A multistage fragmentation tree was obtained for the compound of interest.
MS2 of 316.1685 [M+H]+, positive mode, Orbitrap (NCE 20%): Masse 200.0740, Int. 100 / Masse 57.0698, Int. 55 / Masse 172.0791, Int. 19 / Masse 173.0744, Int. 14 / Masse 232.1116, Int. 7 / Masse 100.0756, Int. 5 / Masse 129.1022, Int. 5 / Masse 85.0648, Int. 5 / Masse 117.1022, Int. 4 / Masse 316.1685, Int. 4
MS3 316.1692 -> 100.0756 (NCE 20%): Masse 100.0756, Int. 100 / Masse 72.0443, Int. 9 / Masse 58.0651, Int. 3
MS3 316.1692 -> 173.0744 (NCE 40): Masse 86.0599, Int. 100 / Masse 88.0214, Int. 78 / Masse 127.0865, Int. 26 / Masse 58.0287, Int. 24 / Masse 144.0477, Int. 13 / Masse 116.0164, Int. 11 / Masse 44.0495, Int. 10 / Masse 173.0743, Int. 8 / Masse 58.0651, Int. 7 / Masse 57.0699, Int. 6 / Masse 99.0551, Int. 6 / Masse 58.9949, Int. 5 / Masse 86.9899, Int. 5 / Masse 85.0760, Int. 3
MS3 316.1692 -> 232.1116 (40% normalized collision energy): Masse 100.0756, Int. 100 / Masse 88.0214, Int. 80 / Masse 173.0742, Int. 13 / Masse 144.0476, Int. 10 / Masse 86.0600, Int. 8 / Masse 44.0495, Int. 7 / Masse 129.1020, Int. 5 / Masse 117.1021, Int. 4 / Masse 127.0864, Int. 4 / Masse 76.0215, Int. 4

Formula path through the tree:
C14H26N3O3S+ -(C9H16N2O2S)-> C5H10NO+
C14H26N3O3S+ -(C7H13NO2)-> C7H13N2OS+
C14H26N3O3S+ -(C5H8O)-> C9H18N3O2S+
Empirical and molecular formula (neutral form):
C14H25N3O3S
Which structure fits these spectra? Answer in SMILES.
CC(C)(C)C(=O)N1CSCC1C(=O)NCCCNC(C)=O
